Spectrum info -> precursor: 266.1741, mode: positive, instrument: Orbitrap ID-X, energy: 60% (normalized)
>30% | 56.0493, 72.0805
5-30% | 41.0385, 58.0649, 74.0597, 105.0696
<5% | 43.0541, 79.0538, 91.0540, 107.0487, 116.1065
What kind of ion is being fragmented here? [M+H]+
Suggest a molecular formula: C15H23NO3
Can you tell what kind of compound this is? Phenol ethers
Compound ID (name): oxprenolol
What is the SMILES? C=CCOc1ccccc1OCC(O)CNC(C)C
